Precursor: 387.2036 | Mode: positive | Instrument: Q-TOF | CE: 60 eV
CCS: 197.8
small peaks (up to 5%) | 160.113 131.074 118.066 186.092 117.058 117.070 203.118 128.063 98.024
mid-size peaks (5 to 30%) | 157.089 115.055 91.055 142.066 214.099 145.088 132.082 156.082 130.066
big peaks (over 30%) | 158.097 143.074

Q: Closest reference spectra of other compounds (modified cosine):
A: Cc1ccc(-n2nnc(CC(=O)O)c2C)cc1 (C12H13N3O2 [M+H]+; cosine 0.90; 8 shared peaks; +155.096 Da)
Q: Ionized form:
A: [M+H]+
Q: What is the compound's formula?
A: C20H26N4O4
Q: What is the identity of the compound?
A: 3-{2-[5-methyl-1-(4-methylphenyl)-1H-1,2,3-triazol-4-yl]-N-(oxan-4-yl)acetamido}propanoic acid
Q: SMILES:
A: Cc1ccc(-n2nnc(CC(=O)N(CCC(=O)O)C3CCOCC3)c2C)cc1
